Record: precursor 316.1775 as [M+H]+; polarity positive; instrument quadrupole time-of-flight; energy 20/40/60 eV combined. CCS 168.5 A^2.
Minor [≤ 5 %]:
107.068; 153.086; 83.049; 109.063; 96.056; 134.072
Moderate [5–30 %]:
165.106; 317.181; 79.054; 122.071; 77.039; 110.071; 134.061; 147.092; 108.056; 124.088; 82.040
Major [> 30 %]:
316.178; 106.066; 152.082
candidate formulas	C8H23ClFN9O (+1.3 ppm), C16H21N5O2 (+2.2 ppm), C11H22ClN9 (+4.9 ppm), C9H26N5O5P (+9.7 ppm); 24 CHNOPSFCl formulas within 10 ppm
formula	C16H21N5O2
groups	amide; pyridine
smiles	Cc1ccc(C(=O)N(C)CC2OCCC2c2ncn[nH]2)nc1C
